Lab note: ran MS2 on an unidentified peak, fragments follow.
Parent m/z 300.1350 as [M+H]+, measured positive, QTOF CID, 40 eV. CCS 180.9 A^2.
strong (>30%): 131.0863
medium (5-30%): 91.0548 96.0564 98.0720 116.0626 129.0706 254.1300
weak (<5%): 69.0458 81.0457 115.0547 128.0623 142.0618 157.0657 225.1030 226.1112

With [M+H]+ as the ion type, we get M = 300.1350 - 1.0073 = 299.1277.
We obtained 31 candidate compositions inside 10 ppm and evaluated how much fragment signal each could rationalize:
C16H17N3O3 +2.4 ppm, 98%
C10H18N7O2P +5.9 ppm, 95%
C9H14FN9O2 +7.6 ppm, 96%
C11H15F2N7O -9.7 ppm, 96%
Coverage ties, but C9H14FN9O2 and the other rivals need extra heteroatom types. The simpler C16H17N3O3 is right (+2.4 ppm; RDBE 10).
Major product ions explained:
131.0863 C10H11+, loss of C6H7N3O3
129.0706 C10H9+, loss of C6H9N3O3
98.0720 C4H8N3+, loss of C12H10O3
96.0564 C4H6N3+, loss of C12H12O3
91.0548 C7H7+, loss of C9H11N3O3; benzyl/tropylium
Rough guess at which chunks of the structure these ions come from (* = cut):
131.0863 *Cc1ccc2c(c1)CCC2
129.0706 *Cc1ccc2c(c1)CCC2
98.0720 *Cn1cc(N*)cn1
96.0564 *Cn1cc(N*)cn1
Formula C16H17N3O3 - structure OC(=O)Cn1cc(NC(=O)Cc2ccc3c(c2)CCC3)cn1.
